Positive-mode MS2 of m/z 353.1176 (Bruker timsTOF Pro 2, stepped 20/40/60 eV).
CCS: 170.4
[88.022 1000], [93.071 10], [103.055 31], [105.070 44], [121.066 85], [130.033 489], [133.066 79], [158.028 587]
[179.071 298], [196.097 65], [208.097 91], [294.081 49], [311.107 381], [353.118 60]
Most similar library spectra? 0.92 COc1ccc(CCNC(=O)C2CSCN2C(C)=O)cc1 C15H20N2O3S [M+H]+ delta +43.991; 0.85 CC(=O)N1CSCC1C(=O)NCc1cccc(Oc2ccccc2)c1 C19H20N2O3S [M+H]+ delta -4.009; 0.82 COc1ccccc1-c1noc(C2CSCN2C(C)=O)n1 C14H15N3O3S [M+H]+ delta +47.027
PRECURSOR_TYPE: [M+H]+
Formula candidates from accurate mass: C11H21ClF4N4S (-2.4 ppm), C12H19F2N4O4P (-2.5 ppm), C16H20N2O5S (+2.9 ppm), C19H16F4O2 (+4.8 ppm); 99 CHNOPSFCl formulas within 10 ppm
Based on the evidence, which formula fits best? C16H20N2O5S
Main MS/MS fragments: 311.107 C14H19N2O4S+, 208.097 C11H14NO3+, 179.071 C10H11O3+, 158.028 C6H8NO2S+, 133.066 C9H9O+, 130.033 C5H8NOS+, 121.066 C8H9O+, 88.022 C3H6NS+
So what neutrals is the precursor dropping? C2H2O (ketene) to 311.107
Inferred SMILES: CC(=O)N1CSCC1C(=O)NCCc1ccc(OCC(=O)O)cc1
